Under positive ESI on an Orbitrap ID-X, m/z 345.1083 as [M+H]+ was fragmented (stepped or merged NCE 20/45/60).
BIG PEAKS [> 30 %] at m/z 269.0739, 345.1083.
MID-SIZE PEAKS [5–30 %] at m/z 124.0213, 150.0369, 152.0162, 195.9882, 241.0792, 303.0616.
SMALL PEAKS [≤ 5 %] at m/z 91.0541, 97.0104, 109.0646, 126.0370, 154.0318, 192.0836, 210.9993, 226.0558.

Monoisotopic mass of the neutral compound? 344.1017. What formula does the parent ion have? C18H21N2OS2+. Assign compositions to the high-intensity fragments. 303.0616 C15H15N2OS2+; 269.0739 C15H13N2OS+; 241.0792 C14H13N2S+; 195.9882 C8H6NOS2+; 91.0541 C7H7+. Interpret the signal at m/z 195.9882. C8H6NOS2+. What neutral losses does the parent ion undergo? C3H6 (propene) to 303.0616. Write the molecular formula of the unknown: C18H20N2OS2. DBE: 10. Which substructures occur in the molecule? thioether, benzene ring, thiophene, pyrimidine. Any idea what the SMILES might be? CCCSc1nc2sc(C)c(C)c2c(=O)n1-c1cccc(C)c1.
